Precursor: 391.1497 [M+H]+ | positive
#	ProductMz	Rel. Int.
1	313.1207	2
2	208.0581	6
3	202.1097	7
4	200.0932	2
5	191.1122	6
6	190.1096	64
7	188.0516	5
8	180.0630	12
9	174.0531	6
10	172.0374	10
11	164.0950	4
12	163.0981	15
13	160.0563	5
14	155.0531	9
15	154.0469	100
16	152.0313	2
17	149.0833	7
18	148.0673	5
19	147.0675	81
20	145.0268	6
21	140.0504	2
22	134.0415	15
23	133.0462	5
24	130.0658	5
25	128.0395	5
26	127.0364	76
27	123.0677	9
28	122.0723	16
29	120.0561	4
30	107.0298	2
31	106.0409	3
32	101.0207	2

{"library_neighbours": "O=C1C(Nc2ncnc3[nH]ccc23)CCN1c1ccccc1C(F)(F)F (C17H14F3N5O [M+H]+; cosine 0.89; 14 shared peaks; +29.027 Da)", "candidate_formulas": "C18H17F3N6O (+2.1 ppm), C14H31ClN2O4S2 (+2.7 ppm), C20H26N2O2S2 (-2.9 ppm), C20H18N6O3 (-4.1 ppm), C15H26N4O4S2 (+7.4 ppm); 134 CHNOPSFCl formulas within 10 ppm", "formula": "C18H17F3N6O", "fragments": "208.0581 C11H8F2NO+; 188.0516 C11H7FNO+; 174.0531 C8H7F3N+; 172.0374 C8H5F3N+", "smiles": "Cc1nc(NC2CCN(c3ccccc3C(F)(F)F)C2=O)c2cnn(C)c2n1", "instrument": "Bruker timsTOF Pro 2", "collision_energy": "60 eV", "ccs": "187.1"}
